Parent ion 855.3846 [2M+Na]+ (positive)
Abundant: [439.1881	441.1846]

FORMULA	C22H29ClN4O2
RDBE	10
INSTRUMENT	Bruker timsTOF Pro 2
COLLISION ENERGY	stepped 20/40/60 eV
CCS	284.6
